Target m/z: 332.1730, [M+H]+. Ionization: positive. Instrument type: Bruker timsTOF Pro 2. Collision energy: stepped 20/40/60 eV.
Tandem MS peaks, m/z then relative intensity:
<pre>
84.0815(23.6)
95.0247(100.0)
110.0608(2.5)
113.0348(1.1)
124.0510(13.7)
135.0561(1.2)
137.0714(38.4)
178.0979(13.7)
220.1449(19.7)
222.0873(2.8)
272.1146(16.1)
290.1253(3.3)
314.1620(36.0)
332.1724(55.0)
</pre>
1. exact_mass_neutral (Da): 331.1644
2. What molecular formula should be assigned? C16H21N5O3
3. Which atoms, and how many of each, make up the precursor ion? C16H22N5O3+
4. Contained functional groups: carboxylic acid, amide, piperidine, pyrazole
5. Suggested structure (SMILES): CCCn1nccc1C(=O)N1CCC(n2cc(C(=O)O)cn2)CC1
